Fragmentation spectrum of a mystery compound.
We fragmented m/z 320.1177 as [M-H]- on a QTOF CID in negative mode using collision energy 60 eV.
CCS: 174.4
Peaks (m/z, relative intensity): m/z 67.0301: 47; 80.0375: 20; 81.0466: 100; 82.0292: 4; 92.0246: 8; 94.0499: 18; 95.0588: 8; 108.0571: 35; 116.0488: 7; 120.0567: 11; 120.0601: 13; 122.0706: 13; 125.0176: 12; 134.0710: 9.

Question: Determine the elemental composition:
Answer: C16H20ClN3O2
Question: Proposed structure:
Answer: CCn1ccnc1CN(CCC(=O)O)Cc1ccccc1Cl
